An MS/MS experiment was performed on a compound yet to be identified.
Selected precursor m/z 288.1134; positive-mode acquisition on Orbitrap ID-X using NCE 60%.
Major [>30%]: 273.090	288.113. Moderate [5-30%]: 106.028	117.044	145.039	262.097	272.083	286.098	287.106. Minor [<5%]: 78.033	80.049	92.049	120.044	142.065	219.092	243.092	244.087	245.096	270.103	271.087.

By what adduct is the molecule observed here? [M+H]+
Mass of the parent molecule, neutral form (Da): 287.1059
Molecular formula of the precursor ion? C18H14N3O+
Interpreted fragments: 287.106 C18H13N3O+, 273.090 C17H11N3O+, 272.083 C17H10N3O+, 271.087 C18H11N2O+, 262.097 C16H12N3O+, 244.087 C16H10N3+, 145.039 C8H5N2O+, 117.044 C7H5N2+
Composition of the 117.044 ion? C7H5N2+
Loss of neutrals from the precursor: H3N (ammonia) to 271.087; C2H2 (acetylene) to 262.097
MolecularFormula: C18H13N3O
Compute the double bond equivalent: 14
To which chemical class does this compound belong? Organoheterocyclic compounds / Indoles and derivatives
Biosynthetic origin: Alkaloids / Tryptophan alkaloids
What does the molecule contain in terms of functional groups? benzene ring, pyridine, indole
Common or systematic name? Parvine
Write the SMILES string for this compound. O=c1c2cnccc2cc2n1CCc1c-2[nH]c2ccccc12
